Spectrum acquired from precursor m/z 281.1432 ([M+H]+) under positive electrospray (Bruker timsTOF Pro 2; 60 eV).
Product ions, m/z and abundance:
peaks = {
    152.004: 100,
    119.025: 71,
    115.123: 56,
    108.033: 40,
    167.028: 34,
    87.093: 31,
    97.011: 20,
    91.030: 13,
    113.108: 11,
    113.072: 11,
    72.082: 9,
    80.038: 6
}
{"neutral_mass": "280.1358", "candidate_formulas": "C13H20N4OS (+0.5 ppm), C10H21FN4O2S (-3.6 ppm), C18H17FN2 (-5.9 ppm); 18 CHNOPSFCl formulas within 10 ppm", "formula": "C13H20N4OS", "smiles": "CSc1cc(NC(=O)N2CCCN(C)CC2)ccn1"}
